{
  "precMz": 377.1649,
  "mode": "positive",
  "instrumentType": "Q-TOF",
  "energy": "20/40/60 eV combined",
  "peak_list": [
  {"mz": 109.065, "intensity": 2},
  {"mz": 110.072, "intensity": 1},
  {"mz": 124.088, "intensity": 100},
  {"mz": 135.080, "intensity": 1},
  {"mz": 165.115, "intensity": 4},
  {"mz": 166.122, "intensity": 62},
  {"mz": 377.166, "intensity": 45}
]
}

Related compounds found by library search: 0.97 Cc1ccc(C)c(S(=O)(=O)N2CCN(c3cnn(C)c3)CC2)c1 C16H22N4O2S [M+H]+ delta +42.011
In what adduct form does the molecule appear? [M+H]+
Candidate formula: C18H24N4O3S
Assigned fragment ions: 165.115 C8H13N4+, 124.088 C6H10N3+
If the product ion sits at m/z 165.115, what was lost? C10H12O3S
Which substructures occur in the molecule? sulfonamide; benzene ring; piperazine; pyrazole
Name: 1-[(2,2-dimethyl-2,3-dihydro-1-benzofuran-7-yl)sulfonyl]-4-(1-methyl-1H-pyrazol-4-yl)piperazine
Proposed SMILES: Cn1cc(N2CCN(S(=O)(=O)c3cccc4c3OC(C)(C)C4)CC2)cn1
